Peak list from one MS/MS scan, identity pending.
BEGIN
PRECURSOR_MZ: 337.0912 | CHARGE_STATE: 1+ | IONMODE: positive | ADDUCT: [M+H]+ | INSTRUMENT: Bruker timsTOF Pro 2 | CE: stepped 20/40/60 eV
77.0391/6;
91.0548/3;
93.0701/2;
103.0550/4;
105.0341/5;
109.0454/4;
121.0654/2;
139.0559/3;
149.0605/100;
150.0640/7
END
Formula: C17H17FO4S
Smiles: COc1ccc(F)cc1CS(=O)Cc1cccc2c1OCCO2
Name: 5-{[(5-fluoro-2-methoxyphenyl)methanesulfinyl]methyl}-2,3-dihydro-1,4-benzodioxine
